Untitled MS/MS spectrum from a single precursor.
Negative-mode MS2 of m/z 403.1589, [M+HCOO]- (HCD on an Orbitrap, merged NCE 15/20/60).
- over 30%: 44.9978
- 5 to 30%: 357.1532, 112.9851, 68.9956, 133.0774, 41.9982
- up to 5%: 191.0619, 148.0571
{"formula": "C19H20F2N4O", "smiles": "O=C(NCCc1cnc(C2CC2)nc1)N1CCc2c(F)ccc(F)c2C1"}
